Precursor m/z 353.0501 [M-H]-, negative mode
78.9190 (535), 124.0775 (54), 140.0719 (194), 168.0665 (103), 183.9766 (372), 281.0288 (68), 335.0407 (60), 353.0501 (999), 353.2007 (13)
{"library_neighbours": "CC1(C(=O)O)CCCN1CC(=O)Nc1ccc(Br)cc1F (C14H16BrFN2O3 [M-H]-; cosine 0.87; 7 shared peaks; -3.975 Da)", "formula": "C15H19BrN2O3", "fragments": "183.9766 C7H7BrN-; 140.0719 C7H10NO2-; 78.9190 Br-", "rdbe": "7", "groups": "carboxylic acid; amide; tertiary amine; benzene ring; pyrrolidine; aryl bromide", "smiles": "C1CN(CC(=O)Nc2ccc(C)cc2Br)C(C)(C(=O)O)C1", "instrument": "Bruker timsTOF Pro 2", "collision_energy": "stepped 20/40/60 eV", "ccs": "176.7"}
